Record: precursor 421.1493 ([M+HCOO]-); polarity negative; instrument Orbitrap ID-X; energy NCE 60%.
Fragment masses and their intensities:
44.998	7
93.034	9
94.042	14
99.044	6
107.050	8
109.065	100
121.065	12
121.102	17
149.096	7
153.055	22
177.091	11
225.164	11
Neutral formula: C20H24O7
Write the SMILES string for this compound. O=C(O)C(C)=CC=CC1(C)OC(=O)C23CC=C(C(=O)O)CCC2(O)C1CC3
Substance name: Demethoxydeacetoxypseudolaric acid b
